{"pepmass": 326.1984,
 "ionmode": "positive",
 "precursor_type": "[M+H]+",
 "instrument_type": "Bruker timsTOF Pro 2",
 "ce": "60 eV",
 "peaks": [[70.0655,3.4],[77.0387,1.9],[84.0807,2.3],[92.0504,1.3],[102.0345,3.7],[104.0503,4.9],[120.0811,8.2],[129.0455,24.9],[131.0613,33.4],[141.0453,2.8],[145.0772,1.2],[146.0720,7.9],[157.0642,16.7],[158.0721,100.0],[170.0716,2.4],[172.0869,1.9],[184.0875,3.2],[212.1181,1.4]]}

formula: C18H23N5O
smiles: c1cccc2ncnc(N3CCC(N(C)C(=O)NCC=C)CC3)c12
name: 1-methyl-3-(prop-2-en-1-yl)-1-[1-(quinazolin-4-yl)piperidin-4-yl]urea
